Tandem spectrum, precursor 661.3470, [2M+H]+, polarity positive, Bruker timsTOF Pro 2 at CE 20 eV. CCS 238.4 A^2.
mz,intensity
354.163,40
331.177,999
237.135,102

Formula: C17H22N4O3
Smiles: Cc1ccc(CN(C)C(=O)C2CC(=O)N(C)C2c2nccn2C)o1
